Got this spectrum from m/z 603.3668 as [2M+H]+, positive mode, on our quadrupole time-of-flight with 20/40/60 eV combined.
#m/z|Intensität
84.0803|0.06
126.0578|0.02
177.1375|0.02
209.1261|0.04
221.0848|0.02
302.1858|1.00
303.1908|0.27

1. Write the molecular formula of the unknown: C17H23N3O2
2. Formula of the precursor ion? C34H47N6O4+
3. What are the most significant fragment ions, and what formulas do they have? 302.1858 C17H24N3O2+, 84.0803 C5H10N+
4. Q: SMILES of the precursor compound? O=C1CC(C(=O)N2CCCC(Nc3ccccc3)C2)CCN1
